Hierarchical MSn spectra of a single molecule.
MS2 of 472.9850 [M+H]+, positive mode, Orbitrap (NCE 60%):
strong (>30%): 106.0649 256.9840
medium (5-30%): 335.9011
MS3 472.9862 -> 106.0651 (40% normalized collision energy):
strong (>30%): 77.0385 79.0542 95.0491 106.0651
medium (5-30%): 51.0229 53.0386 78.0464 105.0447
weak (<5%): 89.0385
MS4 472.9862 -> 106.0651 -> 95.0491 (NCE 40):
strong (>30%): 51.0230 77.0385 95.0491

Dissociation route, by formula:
C21H19Br2N2O+ -(C14H11Br2NO)-> C7H8N+
{"formula": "C21H18Br2N2O", "class": "Benzene and substituted derivatives / Biphenyls and derivatives", "name": "P7C3", "smiles": "OC(CNc1ccccc1)Cn1c2ccc(Br)cc2c2cc(Br)ccc21"}
